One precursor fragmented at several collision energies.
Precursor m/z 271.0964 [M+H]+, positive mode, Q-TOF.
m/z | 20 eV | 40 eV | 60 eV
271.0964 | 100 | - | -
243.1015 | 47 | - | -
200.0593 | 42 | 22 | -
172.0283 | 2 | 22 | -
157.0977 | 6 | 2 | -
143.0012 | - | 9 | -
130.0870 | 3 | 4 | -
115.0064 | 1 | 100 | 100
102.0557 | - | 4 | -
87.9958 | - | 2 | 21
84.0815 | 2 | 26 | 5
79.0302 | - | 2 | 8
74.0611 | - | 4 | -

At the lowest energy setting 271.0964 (C11H16ClN4O2+) is the base peak; at the highest, 115.0064 (C4H4ClN2+) is.
FRAGMENTS	243.1015 C10H16ClN4O+; 200.0593 C8H11ClN3O+; 172.0283 C6H7ClN3O+; 115.0064 C4H4ClN2+; 84.0815 C5H10N+
FORMULA	C11H15ClN4O2
SMILES	CC1C(=O)NCCCN1C(=O)Cn1cc(Cl)cn1
